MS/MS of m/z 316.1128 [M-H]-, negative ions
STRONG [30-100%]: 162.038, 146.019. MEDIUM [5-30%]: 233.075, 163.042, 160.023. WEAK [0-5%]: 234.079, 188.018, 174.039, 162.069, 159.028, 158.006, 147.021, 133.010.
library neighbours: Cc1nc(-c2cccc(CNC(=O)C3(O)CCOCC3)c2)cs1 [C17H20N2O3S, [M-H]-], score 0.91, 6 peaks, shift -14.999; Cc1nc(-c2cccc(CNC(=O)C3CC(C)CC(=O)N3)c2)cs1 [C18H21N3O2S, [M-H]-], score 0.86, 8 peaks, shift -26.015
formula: C16H19N3O2S
groups: amide; benzene ring; thiazole
name: N-{[3-(2-methyl-1,3-thiazol-4-yl)phenyl]methyl}-2-(N-methylacetamido)acetamide
smiles: CC(=O)N(C)CC(=O)NCc1cccc(-c2csc(C)n2)c1
instrument: Bruker timsTOF Pro 2
collision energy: 60 eV
ccs: 180.5
